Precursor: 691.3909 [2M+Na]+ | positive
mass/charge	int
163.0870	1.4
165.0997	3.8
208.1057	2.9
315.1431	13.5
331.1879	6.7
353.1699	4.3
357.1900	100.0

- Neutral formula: C17H26N4O3
- State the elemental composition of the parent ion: C34H52N8NaO6+
- In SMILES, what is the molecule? CC(=O)N1CCCN(C(=O)NCc2cccnc2OC(C)C)CC1
- Which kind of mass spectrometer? Bruker timsTOF Pro 2
- Energy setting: stepped 20/40/60 eV
- CCS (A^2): 255.4
